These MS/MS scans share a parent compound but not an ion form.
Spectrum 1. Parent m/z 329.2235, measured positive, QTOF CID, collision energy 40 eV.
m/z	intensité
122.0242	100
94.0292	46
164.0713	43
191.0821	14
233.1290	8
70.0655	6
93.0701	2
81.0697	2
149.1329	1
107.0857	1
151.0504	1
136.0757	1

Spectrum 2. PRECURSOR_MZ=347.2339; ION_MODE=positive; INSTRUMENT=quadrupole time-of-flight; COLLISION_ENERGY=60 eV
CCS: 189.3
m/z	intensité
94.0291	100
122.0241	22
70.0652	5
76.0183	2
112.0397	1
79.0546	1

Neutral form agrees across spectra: 346.2268 from 329.2235 as [M+H-H2O]+, 346.2266 from 347.2339 as [M+H]+.
- Best-fit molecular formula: C20H30N2O3
- Key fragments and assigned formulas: from the [M+H-H2O]+ precursor, 233.1290 C13H17N2O2+; 191.0821 C10H11N2O2+; 164.0713 C9H10NO2+; 122.0242 C6H4NO2+; 94.0292 C5H4NO+
- Report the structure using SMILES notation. n1cc(OC(C)C)ccc1C(=O)N1CCCC1C1CCCCC1(C)O
